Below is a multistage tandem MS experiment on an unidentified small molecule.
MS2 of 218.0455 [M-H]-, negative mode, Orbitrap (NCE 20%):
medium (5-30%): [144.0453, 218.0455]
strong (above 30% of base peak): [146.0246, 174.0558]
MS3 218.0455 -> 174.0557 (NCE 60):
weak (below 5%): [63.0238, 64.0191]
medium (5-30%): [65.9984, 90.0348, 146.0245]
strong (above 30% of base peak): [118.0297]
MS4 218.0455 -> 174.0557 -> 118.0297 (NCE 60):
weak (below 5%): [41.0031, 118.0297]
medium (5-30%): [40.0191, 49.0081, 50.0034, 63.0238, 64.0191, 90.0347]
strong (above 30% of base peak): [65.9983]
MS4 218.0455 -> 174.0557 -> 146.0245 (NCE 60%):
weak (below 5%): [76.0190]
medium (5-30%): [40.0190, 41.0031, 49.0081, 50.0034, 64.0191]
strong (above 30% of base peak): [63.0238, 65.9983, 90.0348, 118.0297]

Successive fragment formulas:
C11H8NO4- -(CO2)-> C10H8NO2- -(C3H4O)-> C7H4NO-
C11H8NO4- -(CO2)-> C10H8NO2- -(C2H4)-> C8H4NO2-
FORMULA	C11H9NO4
SMILES	O=C(O)c1cc2cc3c(cc2[nH]1)OCCO3
